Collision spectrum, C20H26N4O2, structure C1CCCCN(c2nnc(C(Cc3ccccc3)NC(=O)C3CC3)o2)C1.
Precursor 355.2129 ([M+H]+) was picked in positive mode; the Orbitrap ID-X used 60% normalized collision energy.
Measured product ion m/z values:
- 55.054:12
- 69.033:28
- 83.085:6
- 98.096:5
- 100.112:2
- 120.081:100
- 126.091:14
- 166.098:3
- 168.113:13
